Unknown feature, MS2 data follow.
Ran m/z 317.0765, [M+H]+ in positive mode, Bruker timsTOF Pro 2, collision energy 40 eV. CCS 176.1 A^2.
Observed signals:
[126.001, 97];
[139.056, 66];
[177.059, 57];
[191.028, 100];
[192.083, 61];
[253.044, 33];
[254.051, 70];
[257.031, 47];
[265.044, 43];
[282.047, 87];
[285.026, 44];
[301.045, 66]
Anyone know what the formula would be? C16H13FN2O2S. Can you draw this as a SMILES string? COc1cccc(C=C(C)c2nc3sccc3c(=O)[nH]2)c1F.
